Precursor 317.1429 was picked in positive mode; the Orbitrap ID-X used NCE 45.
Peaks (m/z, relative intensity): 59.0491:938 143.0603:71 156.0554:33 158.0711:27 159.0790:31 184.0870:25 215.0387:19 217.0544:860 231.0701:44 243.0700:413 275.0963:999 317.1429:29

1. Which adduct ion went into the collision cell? [M+H]+
2. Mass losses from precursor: C3H6 (propene) to 275.0963
3. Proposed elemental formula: C16H20N4OS
4. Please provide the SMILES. COCCn1c(SC(C)C)nnc1-c1c[nH]c2ccccc12
